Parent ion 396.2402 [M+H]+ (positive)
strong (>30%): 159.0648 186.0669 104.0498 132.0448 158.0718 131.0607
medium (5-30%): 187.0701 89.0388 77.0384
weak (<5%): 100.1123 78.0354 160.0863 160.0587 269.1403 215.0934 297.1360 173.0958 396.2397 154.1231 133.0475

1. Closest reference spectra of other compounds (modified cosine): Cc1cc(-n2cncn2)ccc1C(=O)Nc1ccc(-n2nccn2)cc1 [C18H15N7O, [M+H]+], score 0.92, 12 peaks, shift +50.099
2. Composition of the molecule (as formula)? C22H29N5O2
3. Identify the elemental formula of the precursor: C22H30N5O2+
4. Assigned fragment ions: 186.0669 C10H8N3O+; 159.0648 C8H7N4+; 158.0718 C9H8N3+; 132.0448 C8H6NO+; 104.0498 C7H6N+; 100.1123 C6H14N+; 89.0388 C7H5+; 77.0384 C6H5+
5. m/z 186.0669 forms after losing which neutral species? C12H22N2O
6. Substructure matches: amide, benzene ring, piperidine
7. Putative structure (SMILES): Cc1cc(-n2cncn2)ccc1C(=O)N1CCC(C(=O)N2CCCC(C)C2)CC1
8. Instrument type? Bruker timsTOF Pro 2
9. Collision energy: 60 eV
10. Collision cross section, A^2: 218.6
